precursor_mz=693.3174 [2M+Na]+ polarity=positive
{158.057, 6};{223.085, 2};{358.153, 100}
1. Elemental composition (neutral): C20H21N3O2
2. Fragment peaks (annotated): 358.153 C20H21N3NaO2+, 158.057 C8H9NNaO+
3. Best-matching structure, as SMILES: C=CCn1cc(C(=O)NCc2c(C)cc(C)[nH]c2=O)c2ccccc21
4. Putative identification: N-[(4,6-dimethyl-2-oxo-1,2-dihydropyridin-3-yl)methyl]-1-(prop-2-en-1-yl)-1H-indole-3-carboxamide
5. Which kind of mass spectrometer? Bruker timsTOF Pro 2
6. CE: 40 eV
7. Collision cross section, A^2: 256.9
